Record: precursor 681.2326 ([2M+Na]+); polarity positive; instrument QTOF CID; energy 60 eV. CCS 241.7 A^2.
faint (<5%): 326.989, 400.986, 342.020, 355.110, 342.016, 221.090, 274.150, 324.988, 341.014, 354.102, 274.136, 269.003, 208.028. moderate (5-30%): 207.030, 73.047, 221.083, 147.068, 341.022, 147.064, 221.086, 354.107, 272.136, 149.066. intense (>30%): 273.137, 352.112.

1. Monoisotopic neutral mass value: 329.1209
2. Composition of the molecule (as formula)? C14H20FN3O3S
3. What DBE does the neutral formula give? 6
4. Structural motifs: amide; sulfonamide; benzene ring; piperidine; aryl fluoride
5. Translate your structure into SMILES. CC(NC(=O)C1CCN(S(N)(=O)=O)CC1)c1cccc(F)c1
6. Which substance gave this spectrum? N-[1-(3-fluorophenyl)ethyl]-1-sulfamoylpiperidine-4-carboxamide
